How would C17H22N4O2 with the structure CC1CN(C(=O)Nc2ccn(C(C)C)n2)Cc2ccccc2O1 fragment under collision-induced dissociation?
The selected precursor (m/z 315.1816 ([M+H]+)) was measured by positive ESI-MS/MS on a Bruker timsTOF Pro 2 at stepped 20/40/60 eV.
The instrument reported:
idx	mz	I
1	315.182	100
2	258.125	5
3	209.140	61
4	190.087	13
5	164.107	86
6	152.082	37
7	147.081	10
8	119.086	6
9	110.035	75
10	107.050	19
11	82.041	7
12	77.039	5
